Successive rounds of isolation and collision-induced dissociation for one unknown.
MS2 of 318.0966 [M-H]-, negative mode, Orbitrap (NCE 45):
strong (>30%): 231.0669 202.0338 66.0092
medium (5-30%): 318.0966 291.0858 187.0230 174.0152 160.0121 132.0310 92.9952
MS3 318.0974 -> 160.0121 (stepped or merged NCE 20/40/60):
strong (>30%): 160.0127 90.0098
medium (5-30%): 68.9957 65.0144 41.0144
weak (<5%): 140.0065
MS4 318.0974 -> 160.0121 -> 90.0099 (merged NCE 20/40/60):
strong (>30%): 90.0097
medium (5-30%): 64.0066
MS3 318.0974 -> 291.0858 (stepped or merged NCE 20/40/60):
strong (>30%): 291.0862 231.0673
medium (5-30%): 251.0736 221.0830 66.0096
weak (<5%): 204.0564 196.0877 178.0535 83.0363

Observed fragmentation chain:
C15H11F3N5- -(CHN)-> C14H10F3N4-
{"formula": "C15H12F3N5", "smiles": "c1nc2nc(C(F)(F)F)cc(NCC3Cc4ccccc43)n2n1"}
